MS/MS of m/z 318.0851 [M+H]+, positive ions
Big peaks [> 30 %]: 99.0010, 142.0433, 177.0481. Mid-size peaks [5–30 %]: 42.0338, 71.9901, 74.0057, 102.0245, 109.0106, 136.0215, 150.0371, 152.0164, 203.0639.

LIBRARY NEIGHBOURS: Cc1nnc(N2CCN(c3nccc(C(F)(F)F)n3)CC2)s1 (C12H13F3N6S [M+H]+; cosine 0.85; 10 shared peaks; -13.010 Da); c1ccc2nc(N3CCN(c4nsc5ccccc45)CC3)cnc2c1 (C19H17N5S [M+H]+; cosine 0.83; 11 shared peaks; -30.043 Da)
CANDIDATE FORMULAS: C10H18ClF2N3O2S (+0.6 ppm), C14H15N5S2 (+3.0 ppm), C8H17F2N5O2S2 (-4.3 ppm); 31 CHNOPSFCl formulas within 5 ppm
FORMULA: C14H15N5S2
SMILES: Cc1nnc(N2CCN(c3nsc4ccccc34)CC2)s1
NAME: 3-[4-(5-methyl-1,3,4-thiadiazol-2-yl)piperazin-1-yl]-1,2-benzothiazole
INSTRUMENT: Orbitrap ID-X
COLLISION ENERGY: NCE 60%
